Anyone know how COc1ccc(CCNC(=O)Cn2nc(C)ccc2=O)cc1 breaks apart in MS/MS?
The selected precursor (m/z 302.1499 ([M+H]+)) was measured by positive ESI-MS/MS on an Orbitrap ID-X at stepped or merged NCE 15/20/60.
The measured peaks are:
81.0332	5
95.0599	9 "C5H7N2+"
105.0443	6 "C6H5N2+"
105.0694	2 "C8H9+"
111.0550	5 "C5H7N2O+"
123.0549	72 "C6H7N2O+"
135.0802	6 "C9H11O+"
141.0655	11
151.0500	100 "C7H7N2O2+"
152.1068	5 "C9H14NO+"
302.1496	3 "C16H20N3O3+"
